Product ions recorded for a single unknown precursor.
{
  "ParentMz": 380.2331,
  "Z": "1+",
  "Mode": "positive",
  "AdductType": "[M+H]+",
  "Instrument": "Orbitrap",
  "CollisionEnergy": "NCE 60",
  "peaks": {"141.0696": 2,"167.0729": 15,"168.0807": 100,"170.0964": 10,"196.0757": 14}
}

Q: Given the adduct [M+H]+, what is the neutral mass? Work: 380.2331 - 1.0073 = 379.2258 Da.
5 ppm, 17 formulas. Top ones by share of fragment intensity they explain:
C23H29N3O2 -0.4 ppm, 100%
C14H31FN7O2P -0.7 ppm, 17%
C18H30ClN7 +1.9 ppm, 19%
C16H29N9S -2.2 ppm, 90%
C16H26FN9O +3.7 ppm, 90%
Note: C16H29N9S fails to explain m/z 196.0757, but C23H29N3O2 accounts for it as C13H10NO+.
Given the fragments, C23H29N3O2 is the most plausible formula (-0.4 ppm; RDBE 11).
My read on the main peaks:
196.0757 C13H10NO+, loss of C10H20N2O
170.0964 C12H12N+, loss of C11H18N2O2
168.0807 C12H10N+, loss of C11H20N2O2
167.0729 C12H9N+, loss of C11H21N2O2
Assign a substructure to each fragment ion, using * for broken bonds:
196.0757 *C(=O)c1c2c(nc3ccccc13)CCC2
170.0964 *c1c2c(nc3ccccc13)CCC2
168.0807 *c1c2c(nc3ccccc13)CCC2
167.0729 *c1c2c(nc3ccccc13)CCC2
Candidate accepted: CC(C)C(=O)NCC1CCCN(C(=O)c2c3c(nc4ccccc24)CCC3)C1, C23H29N3O2.
